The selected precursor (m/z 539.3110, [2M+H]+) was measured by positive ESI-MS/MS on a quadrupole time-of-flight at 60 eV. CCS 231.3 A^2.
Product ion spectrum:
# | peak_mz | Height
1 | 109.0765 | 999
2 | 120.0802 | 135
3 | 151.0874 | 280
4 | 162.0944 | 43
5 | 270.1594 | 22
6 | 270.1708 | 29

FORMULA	C16H19N3O
SMILES	Cc1n[nH]c(C)c1CCC(=O)N1CCc2ccccc21
